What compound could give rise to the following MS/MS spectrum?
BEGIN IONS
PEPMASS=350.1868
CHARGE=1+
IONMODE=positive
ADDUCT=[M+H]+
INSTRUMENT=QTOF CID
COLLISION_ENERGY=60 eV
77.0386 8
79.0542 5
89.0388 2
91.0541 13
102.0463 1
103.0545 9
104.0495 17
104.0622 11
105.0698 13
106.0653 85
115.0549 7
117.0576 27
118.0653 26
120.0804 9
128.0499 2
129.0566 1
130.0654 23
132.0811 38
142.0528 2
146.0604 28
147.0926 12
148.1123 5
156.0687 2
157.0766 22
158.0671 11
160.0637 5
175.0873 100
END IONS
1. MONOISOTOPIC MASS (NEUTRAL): 349.1790
2. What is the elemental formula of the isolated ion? C21H24N3O2+
3. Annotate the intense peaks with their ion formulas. 175.0873 C10H11N2O+, 146.0604 C9H8NO+, 132.0811 C9H10N+, 117.0576 C8H7N+, 106.0653 C7H8N+
4. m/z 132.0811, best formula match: C9H10N+
5. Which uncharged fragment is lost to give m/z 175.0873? C11H13NO
6. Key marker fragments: 91.0541 = benzyl/tropylium
7. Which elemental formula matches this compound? C21H23N3O2
8. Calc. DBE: 12
9. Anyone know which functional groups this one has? amide; lactam; aniline nitrogen; benzene ring
10. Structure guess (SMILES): CC1CCc2ccccc2N1C(=O)CNc1ccc2c(c1)C(=O)NCC2
11. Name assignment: 7-{[2-(2-methyl-1,2,3,4-tetrahydroquinolin-1-yl)-2-oxoethyl]amino}-1,2,3,4-tetrahydroisoquinolin-1-one
